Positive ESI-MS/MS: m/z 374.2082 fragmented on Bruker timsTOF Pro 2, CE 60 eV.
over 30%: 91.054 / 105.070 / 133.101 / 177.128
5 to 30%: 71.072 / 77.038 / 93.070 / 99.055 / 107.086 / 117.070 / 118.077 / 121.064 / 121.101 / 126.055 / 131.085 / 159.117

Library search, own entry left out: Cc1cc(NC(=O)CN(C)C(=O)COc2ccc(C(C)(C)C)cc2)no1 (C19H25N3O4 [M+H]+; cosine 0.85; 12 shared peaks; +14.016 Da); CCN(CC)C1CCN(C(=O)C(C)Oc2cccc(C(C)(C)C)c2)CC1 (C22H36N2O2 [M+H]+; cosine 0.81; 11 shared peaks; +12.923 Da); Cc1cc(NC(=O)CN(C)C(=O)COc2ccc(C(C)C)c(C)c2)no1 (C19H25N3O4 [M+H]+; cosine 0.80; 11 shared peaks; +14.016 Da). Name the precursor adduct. [M+H]+. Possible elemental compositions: C20H27N3O4 (+2.1 ppm), C16H33ClFNO5 (-5.9 ppm), C13H24FN9O3 (+6.2 ppm); 54 CHNOPSFCl formulas within 10 ppm. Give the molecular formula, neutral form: C20H27N3O4. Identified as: 2-(4-tert-butylphenoxy)-N-methyl-N-{[(5-methyl-1,2-oxazol-3-yl)carbamoyl]methyl}propanamide. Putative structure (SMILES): Cc1cc(NC(=O)CN(C)C(=O)C(C)Oc2ccc(C(C)(C)C)cc2)no1.
